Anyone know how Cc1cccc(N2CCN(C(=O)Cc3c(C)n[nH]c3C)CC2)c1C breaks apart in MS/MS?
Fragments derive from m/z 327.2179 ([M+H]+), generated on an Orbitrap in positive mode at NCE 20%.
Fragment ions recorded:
327.219	100
191.155	52
109.076	15
284.177	9
206.129	8
189.139	4
